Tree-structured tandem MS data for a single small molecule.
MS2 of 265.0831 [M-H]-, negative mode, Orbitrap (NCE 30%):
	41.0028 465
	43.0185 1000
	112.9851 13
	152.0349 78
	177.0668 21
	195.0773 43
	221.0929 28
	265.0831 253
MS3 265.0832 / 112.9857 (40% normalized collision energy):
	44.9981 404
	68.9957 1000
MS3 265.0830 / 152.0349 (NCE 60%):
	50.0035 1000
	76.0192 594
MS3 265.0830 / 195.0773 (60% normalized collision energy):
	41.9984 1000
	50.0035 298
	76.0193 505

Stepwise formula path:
C12H13N2O5-, minus C3H2O2 gives C9H11N2O3-
- Molecular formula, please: C12H14N2O5
- Annotated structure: COc1ccc(C(=O)N2CCOC(C(=O)O)C2)cn1
